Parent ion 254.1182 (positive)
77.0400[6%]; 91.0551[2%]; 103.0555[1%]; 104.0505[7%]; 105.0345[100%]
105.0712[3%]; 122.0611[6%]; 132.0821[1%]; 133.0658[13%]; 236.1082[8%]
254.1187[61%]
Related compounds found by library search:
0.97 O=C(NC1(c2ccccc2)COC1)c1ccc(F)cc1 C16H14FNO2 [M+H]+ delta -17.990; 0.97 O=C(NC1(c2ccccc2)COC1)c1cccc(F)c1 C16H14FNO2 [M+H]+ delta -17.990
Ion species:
[M+H]+
Monoisotopic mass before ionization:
253.1103
Candidate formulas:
C16H15NO2 (+2.5 ppm), C11H16ClN5 (+5.9 ppm), C8H20ClN5S (-7.4 ppm), C9H12FN7O (+8.6 ppm); 15 CHNOPSFCl formulas within 10 ppm
Determine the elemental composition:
C16H15NO2
Annotated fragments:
236.1082 C16H14NO+, 133.0658 C9H9O+, 122.0611 C7H8NO+, 105.0712 C8H9+, 105.0345 C7H5O+, 104.0505 C7H6N+, 77.0400 C6H5+
Fingerprint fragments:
105.0345 = benzoyl; 77.0400 = phenyl
Please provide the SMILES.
O=C(NC1(c2ccccc2)COC1)c1ccccc1
Compound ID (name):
N-(3-phenyloxetan-3-yl)benzamide
MS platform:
Bruker timsTOF Pro 2
CE:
20 eV
CCS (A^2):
156.7
